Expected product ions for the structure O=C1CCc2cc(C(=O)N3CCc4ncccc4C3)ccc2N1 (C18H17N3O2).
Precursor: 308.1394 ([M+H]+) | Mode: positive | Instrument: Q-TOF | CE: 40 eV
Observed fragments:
above 30% of base peak	174.056 [C10H8NO2+]
5-30%	118.066 [C8H8N+], 146.061 [C9H8NO+], 106.066 [C7H8N+]
below 5%	308.140 [C18H18N3O2+], 91.056 [C7H7+], 135.045, 135.092 [C8H11N2+]
